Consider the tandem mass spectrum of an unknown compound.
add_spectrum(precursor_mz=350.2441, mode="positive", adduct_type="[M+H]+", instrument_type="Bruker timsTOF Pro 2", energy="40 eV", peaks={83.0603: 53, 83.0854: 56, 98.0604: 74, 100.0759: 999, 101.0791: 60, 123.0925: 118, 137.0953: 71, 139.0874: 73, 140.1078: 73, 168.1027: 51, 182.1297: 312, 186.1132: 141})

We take [M+H]+, so the intact neutral weighs 350.2441 - 1.0073 = 349.2368 Da.
Filtering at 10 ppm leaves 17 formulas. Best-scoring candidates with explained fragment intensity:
C19H31N3O3 +0.8 ppm, 97%
C12H31N9OS -1.2 ppm, 97%
C13H32N7O2P +3.8 ppm, 97%
C12H28FN9O2 +5.2 ppm, 97%
C17H30F3N3O +7.8 ppm, 95%
Tied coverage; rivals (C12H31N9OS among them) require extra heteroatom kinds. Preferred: C19H31N3O3, +0.8 ppm, RDBE 6.
Main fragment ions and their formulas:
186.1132 C9H16NO3+, loss of C10H16N2
182.1297 C9H16N3O+, loss of C10H16O2
140.1078 C8H14NO+, loss of C11H18N2O2
139.0874 C7H11N2O+, loss of C12H21NO2
137.0953 C9H13O+, loss of C10H19N3O2
123.0925 C7H11N2+, loss of C12H21NO3
100.0759 C5H10NO+, loss of C14H22N2O2; methylene-morpholinium
98.0604 C5H8NO+, loss of C14H24N2O2
83.0854 C6H11+, loss of C13H21N3O3
Q: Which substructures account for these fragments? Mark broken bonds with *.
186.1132 *OC(CC)C(=O)N1CCOC(*)(C)C1
182.1297 *N1CCOC(C)(c2cnn(C)c2)C1
123.0925 *CC(*)(C)c1cnn(C)c1
100.0759 *N1CCOC(*)(C)C1
Annotated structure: 2-(cyclohexyloxy)-1-[2-methyl-2-(1-methyl-1H-pyrazol-4-yl)morpholin-4-yl]butan-1-one (C19H31N3O3), O=C(C(CC)OC1CCCCC1)N1CCOC(C)(c2cnn(C)c2)C1
